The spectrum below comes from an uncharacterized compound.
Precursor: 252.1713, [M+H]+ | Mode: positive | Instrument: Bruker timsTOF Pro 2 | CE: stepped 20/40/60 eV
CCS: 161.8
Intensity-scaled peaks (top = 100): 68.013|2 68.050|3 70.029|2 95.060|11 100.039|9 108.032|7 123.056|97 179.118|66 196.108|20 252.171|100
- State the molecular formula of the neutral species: C13H21N3O2
- Which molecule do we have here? 1-[5-ethyl-1-(2-methylpropyl)-1H-pyrazole-4-carbonyl]azetidin-3-ol
- Propose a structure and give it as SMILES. CCc1c(C(=O)N2CC(O)C2)cnn1CC(C)C
